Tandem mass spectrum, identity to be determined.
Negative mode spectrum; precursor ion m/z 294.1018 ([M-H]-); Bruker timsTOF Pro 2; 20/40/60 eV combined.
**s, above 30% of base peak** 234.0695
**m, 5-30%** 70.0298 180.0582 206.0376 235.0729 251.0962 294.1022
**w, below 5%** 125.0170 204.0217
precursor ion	C14H17ClN3O2-
formula	C14H18ClN3O2
rdbe	7
smiles	NC(=O)NC(=O)CCN(Cc1ccc(Cl)cc1)C1CC1
